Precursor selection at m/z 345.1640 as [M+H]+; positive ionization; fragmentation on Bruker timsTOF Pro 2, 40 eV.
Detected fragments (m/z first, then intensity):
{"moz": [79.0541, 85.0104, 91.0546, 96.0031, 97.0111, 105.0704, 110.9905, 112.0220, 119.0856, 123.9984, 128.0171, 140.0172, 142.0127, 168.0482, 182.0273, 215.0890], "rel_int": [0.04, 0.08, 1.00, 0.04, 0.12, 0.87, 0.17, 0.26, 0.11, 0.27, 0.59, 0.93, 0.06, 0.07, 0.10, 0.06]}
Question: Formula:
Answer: C19H24N2O2S
Question: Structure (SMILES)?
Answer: CC(=O)NCc1ccc(C(=O)NC(C)C(C)(C)c2ccccc2)s1
